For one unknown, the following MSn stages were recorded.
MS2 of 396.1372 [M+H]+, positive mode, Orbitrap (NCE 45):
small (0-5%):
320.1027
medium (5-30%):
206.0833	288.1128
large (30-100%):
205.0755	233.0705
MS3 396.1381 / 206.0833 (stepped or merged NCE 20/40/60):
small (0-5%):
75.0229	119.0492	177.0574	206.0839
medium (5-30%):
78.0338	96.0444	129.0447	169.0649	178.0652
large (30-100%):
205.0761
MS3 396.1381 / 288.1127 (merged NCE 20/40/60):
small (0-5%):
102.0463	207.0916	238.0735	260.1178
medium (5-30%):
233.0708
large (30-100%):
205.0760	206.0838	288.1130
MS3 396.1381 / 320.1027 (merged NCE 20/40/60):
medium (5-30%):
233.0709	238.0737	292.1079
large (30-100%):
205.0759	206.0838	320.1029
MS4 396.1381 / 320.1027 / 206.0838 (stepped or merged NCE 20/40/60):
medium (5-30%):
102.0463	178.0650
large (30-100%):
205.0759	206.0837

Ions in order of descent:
C21H22N3O3S+, minus C3H8O2S gives C18H14N3O+
C21H22N3O3S+, minus C3H8S gives C18H14N3O3+, minus C4H4NO3 gives C14H10N2+
formula	C21H21N3O3S
smiles	COC(=O)C(CCSC)NC(=O)c1cc(-c2ccccn2)nc2ccccc12
